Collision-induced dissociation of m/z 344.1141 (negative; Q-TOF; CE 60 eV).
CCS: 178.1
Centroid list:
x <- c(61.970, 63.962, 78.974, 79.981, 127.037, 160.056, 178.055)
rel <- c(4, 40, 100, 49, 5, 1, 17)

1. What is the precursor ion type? [M-H]-
2. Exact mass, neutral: 345.1210
3. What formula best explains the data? C16H21F2NO3S
4. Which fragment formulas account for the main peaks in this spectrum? 178.055 C6H12NO3S-, 127.037 C7H5F2-, 79.981 H2NO2S-, 78.974 HNO2S-, 63.962 O2S-
5. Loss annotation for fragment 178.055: C10H8F2
6. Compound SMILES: C1CCCOC1CS(=O)(=O)NC1CCCc2c(F)cc(F)cc21
